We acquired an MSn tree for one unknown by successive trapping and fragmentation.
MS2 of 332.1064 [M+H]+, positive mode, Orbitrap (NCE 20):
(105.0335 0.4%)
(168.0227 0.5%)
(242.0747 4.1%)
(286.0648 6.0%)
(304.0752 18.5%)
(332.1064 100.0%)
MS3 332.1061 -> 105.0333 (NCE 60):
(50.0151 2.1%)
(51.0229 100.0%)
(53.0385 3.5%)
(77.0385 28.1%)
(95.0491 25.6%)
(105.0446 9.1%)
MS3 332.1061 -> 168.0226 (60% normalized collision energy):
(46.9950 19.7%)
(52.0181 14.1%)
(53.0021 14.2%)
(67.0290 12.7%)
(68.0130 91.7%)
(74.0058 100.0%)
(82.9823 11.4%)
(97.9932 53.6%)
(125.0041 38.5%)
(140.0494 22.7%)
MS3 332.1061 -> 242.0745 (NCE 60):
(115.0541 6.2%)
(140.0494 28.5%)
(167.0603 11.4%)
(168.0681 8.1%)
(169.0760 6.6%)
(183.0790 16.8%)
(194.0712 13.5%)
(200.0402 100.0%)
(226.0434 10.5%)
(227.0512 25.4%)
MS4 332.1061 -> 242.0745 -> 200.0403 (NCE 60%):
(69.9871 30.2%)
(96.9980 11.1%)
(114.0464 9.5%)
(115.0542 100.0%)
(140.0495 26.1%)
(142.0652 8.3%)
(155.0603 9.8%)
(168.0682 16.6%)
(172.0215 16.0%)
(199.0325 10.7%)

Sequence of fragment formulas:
C16H18N3O3S+ -(C9H13N3O2S)-> C7H5O+
C16H18N3O3S+ -(C10H12O2)-> C6H6N3OS+
C16H18N3O3S+ -(C3H6O3)-> C13H12N3S+ -(C2H4N)-> C11H8N2S+
Q: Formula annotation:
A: C16H17N3O3S
Q: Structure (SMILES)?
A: CCOC(=O)c1cnc(SC)nc1NCC(=O)c1ccccc1
